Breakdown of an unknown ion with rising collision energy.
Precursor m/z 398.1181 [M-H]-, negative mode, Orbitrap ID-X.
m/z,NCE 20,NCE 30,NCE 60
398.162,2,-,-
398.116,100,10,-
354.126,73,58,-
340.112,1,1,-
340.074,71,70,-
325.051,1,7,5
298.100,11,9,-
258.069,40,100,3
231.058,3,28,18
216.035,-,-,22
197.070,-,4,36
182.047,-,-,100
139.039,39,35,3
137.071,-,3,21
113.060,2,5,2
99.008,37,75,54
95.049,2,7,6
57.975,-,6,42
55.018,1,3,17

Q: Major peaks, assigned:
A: 99.008 C4H3O3-; 55.018 C3H3O-
Q: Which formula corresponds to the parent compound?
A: C20H21N3O4S
Q: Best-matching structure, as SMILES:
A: COc1ccc2[nH]c(C)c(-c3csc(NC(=O)C4CC(=O)OC4(C)C)n3)c2c1
